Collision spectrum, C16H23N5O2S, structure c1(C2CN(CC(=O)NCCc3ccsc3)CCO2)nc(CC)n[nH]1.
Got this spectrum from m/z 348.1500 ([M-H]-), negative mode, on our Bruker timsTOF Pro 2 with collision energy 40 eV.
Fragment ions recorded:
96.0569  36 C4H6N3-, 109.0644  22, 110.0725  58 C5H8N3-, 122.0729  100, 135.0797  17, 137.0813  11 C6H9N4-, 137.0854  22, 138.0676  54, 165.1136  50 C8H13N4-, 177.1152  9, 238.1306  11, 247.1019  26
